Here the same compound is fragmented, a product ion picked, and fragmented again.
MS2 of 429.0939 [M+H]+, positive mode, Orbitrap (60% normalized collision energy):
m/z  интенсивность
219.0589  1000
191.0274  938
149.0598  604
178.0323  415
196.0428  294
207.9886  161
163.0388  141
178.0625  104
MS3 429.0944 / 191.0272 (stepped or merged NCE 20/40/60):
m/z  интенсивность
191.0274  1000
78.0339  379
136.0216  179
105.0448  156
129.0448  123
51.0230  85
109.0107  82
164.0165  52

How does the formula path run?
C21H21N2O4S2+, minus C12H14O3S gives C9H7N2OS+
Q: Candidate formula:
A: C21H20N2O4S2
Q: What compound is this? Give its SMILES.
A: CCn1c(SCC(=O)c2ccc3c(c2)OCCO3)nc2sc3c(c2c1=O)CCC3
